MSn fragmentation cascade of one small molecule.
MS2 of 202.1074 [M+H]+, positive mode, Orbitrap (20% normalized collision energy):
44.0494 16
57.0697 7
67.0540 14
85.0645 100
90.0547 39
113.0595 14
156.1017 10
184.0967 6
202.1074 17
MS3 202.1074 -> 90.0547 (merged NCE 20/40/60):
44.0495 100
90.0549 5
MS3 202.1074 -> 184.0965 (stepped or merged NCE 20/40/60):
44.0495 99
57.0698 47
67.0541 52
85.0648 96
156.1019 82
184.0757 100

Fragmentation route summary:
C9H16NO4+ -(C6H8O2)-> C3H8NO2+
C9H16NO4+ -(H2O)-> C9H14NO3+
FORMULA: C9H15NO4
SMILES: CC(NC(=O)C1CCOCC1)C(=O)O
